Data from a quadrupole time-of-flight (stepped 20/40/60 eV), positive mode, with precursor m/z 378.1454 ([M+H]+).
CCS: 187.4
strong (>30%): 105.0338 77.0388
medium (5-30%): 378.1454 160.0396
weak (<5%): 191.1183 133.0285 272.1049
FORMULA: C21H19N3O4
SMILES: C(C(=O)N1CCN(C(=O)c2ccccc2)CC1)N1C(=O)c2ccccc2C1=O
